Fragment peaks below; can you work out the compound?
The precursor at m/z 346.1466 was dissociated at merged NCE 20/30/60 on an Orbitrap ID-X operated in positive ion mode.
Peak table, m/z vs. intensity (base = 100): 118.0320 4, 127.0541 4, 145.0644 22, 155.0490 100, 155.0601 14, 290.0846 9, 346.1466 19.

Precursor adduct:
[M+H]+
Neutral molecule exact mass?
345.1399
Report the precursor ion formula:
C19H24NO3S+
Q: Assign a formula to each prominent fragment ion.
290.0846 C15H16NO3S+; 155.0490 C11H7O+; 127.0541 C10H7+
Determine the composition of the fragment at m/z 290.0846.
C15H16NO3S+
Identify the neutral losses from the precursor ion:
C4H8 (butene) to 290.0846
Elemental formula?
C19H23NO3S
Rings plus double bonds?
9
Functional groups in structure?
amide; benzene ring; pyrrolidine
Canonical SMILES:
CC(C)(C)S(=O)(=O)C1CCN(C(=O)c2ccc3ccccc3c2)C1
